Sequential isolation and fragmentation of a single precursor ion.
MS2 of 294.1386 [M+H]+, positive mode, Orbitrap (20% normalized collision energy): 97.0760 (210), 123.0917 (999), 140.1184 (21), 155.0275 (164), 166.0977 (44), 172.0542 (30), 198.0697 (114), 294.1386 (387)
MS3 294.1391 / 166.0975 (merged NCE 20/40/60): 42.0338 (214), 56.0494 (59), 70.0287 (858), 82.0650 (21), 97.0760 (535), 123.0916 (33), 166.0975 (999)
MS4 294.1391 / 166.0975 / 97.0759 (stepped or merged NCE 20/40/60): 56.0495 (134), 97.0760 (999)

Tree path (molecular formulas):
C13H20N5OS+, minus C5H8N2S gives C8H12N3O+, minus C3H3NO gives C5H9N2+
Formula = C13H19N5OS
Smiles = Cc1ncc(CNC(=O)NC(C)c2cnn(C)c2C)s1
